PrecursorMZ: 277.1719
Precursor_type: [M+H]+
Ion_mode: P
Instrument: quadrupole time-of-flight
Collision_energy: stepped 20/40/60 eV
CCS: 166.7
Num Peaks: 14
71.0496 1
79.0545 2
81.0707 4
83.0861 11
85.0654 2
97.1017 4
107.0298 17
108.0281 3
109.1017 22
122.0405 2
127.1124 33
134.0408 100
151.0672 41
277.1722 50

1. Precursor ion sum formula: C16H22FN2O+
2. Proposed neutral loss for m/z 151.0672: C8H14O
3. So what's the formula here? C16H21FN2O
4. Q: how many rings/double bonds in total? 7
5. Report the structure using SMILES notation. c1(C#N)ccc(F)c(CNC(C)CC2CCOCC2)c1
